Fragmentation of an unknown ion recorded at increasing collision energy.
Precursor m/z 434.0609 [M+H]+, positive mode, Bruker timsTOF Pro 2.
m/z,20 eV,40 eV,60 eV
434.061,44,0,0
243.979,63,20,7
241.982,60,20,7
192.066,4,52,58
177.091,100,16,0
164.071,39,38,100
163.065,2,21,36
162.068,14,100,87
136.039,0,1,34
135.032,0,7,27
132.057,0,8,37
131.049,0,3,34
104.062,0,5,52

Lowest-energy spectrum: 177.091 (C11H13O2+) on top. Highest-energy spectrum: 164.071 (C9H10NO2+) on top.
1. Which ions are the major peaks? 241.982 C9H9BrNO2+; 192.066 C10H10NO3+; 177.091 C11H13O2+; 164.071 C9H10NO2+; 162.068 C10H10O2+; 132.057 C9H8O+; 131.049 C9H7O+; 104.062 C8H8+
2. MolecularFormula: C20H20BrNO5
3. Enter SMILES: C(=C)Cc1ccc(OCC(=O)Nc2cc3c(cc2Br)OCCO3)c(OC)c1
